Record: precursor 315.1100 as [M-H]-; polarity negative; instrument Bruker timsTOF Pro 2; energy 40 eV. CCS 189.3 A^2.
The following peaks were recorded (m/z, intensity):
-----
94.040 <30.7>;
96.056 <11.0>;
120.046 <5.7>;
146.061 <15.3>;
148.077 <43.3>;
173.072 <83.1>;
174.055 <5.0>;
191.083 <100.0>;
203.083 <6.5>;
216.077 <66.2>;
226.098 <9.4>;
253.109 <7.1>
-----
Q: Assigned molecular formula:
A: C15H16N4O4
Q: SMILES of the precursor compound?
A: O=C(O)Cn1ccc(NC(=O)c2cc3c([nH]c2=O)CCCC3)n1
